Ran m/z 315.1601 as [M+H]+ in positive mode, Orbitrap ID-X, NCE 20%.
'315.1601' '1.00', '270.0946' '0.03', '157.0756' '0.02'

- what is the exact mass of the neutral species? 314.1531
- So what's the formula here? C20H18N4
- Structure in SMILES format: Cc1nc2ccccc2n1C1CN(c2ccnc3ccccc23)C1
